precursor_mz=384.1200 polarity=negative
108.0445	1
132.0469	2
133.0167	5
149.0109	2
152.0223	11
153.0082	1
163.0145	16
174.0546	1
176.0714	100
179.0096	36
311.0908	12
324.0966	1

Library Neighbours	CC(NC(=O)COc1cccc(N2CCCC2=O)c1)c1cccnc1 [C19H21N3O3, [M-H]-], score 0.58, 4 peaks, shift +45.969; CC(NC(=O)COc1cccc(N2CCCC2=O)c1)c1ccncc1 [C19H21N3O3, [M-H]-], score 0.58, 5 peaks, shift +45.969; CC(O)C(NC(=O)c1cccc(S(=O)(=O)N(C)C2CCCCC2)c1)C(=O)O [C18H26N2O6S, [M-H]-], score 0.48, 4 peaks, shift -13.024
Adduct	[M-H]-
Neutral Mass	385.1274
Formula	C19H19N3O6
Fragments	179.0096 C7H3N2O4-, 176.0714 C10H10NO2-, 163.0145 C7H3N2O3-
Smiles	c1c([N+](=O)[O-])ccc(OC)c1NC(=O)COc1cccc(N2CCCC2=O)c1
Instrument	Bruker timsTOF Pro 2
Collision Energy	40 eV
Ccs	188.4
